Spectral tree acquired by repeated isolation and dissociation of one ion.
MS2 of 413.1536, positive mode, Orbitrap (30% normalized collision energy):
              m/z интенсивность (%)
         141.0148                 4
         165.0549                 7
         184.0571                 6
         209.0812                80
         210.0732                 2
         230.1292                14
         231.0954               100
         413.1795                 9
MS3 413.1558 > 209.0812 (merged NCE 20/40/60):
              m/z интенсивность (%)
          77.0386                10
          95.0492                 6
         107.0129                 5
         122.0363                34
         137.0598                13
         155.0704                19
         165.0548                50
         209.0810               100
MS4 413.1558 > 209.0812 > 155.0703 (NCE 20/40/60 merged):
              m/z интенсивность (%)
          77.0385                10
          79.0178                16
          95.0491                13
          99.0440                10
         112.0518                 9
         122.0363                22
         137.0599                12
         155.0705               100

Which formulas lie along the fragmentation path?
C22H25N2O4S+ -(C11H12N2S)-> C11H13O4+ -(C3H2O)-> C8H11O3+
1. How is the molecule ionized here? [M+H]+
2. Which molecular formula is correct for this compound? C22H24N2O4S
3. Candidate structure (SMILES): COc1cc(OC)cc(C(=O)OCCSc2nc(C)c3cc(C)c(C)cc3n2)c1
